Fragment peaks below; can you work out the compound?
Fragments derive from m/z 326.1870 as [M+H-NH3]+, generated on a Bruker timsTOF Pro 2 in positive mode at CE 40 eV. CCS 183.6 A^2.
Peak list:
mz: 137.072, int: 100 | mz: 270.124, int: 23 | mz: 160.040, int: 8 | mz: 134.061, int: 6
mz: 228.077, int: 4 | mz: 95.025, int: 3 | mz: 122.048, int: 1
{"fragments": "270.124 C15H16N3O2+, 228.077 C12H10N3O2+, 160.040 C9H6NO2+, 137.072 C7H9N2O+, 134.061 C8H8NO+", "neutral_losses": "C4H8 (butene) to 270.124", "formula": "C19H26N4O2", "smiles": "c1ccc(C)c(C(N)=O)c1NC(=O)c1cc(C(C)C)n(C(C)(C)C)n1", "name": "1-tert-butyl-N-(2-carbamoyl-3-methylphenyl)-5-(propan-2-yl)-1H-pyrazole-3-carboxamide"}
